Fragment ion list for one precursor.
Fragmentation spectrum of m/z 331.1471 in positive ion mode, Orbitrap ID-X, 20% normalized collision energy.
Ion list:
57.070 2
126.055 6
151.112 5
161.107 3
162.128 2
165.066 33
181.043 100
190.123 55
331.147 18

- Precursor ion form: [M+H]+
- Formula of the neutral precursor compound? C18H22N2O2S
- Structure, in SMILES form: COc1cccc(N(C)C(=S)Oc2cccc(C(C)(C)C)c2)n1
- Identify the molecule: Pyributicarb
